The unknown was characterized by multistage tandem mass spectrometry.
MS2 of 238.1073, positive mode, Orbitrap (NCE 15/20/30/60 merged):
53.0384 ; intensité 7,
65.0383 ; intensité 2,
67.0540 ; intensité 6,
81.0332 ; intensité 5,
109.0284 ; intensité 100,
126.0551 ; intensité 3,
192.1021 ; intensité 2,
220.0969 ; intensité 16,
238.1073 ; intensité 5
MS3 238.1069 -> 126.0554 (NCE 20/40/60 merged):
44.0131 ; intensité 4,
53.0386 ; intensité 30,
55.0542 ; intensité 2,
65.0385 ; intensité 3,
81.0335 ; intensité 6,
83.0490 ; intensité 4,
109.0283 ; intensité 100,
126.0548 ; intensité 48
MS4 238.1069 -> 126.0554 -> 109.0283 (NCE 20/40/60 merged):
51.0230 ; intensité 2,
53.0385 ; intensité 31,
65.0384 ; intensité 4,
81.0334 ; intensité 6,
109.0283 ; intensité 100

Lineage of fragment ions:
C12H16NO4+ -(C6H8O2)-> C6H8NO2+ -(H3N)-> C6H5O2+
- In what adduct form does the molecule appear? [M+H]+
- Provide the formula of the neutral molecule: C12H15NO4
- Canonical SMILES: Cc1ccoc1C(=O)NC1CCC(C(=O)O)C1
